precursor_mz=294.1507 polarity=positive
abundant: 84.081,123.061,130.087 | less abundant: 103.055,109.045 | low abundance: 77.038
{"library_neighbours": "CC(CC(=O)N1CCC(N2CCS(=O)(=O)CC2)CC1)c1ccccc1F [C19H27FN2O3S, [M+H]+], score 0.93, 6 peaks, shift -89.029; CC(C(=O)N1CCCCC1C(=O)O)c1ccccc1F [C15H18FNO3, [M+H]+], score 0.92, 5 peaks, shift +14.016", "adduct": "[M+H]+", "formula": "C16H20FNO3", "diagnostic_ions": "109.045 = fluorobenzyl; 84.081 = tetrahydropyridinium (piperidine type); 77.038 = phenyl", "smiles": "CC(CC(=O)N1CCCCC1C(=O)O)c1ccccc1F", "instrument": "Bruker timsTOF Pro 2", "collision_energy": "40 eV", "ccs": "164.1"}
